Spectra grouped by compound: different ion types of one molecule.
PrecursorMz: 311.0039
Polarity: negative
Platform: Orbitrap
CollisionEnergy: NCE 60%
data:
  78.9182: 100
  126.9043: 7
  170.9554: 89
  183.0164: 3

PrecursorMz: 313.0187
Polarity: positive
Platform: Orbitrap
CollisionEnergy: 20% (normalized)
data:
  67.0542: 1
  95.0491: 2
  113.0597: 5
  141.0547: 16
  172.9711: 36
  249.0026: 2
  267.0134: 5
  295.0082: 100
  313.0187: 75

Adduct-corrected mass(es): 312.0112 from 311.0039 as [M-H]-, 312.0114 from 313.0187 as [M+H]+.
- Which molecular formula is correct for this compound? C12H13BrN2O3
- Note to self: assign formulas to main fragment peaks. from the [M-H]- precursor, 78.9182 Br-
- Any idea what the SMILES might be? O=C(O)C1CCC(C(=O)Nc2ccc(Br)cn2)C1
